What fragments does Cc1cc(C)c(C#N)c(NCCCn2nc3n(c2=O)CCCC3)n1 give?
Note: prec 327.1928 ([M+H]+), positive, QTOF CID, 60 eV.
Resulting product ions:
large (>30%): 152.0826 [C7H10N3O+]	82.0653
medium (5-30%): 160.0875 [C9H10N3+]	180.1140 [C9H14N3O+]
small (<5%): 131.0609 [C8H7N2+]	140.0825 [C6H10N3O+]	82.0285	104.0496 [C7H6N+]	80.0500	133.0765 [C8H9N2+]
Collision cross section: 181.3
